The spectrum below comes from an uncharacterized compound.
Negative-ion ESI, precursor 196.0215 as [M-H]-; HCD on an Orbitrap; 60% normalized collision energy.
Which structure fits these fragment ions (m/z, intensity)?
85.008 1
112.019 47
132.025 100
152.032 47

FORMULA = C9H5F2NO2
SMILES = O=C(O)c1cc2c(F)ccc(F)c2[nH]1
NAME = 4,7-difluoro-1H-indole-2-carboxylic acid
